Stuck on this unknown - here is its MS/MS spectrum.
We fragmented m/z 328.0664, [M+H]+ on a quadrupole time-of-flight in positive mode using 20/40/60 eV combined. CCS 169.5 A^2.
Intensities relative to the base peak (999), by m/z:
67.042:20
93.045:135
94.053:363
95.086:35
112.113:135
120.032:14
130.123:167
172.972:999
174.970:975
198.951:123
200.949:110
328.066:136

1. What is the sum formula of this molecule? C13H18BrN3O2
2. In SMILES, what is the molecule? O=C(NCC1(O)CCCCC1)Nc1ccncc1Br
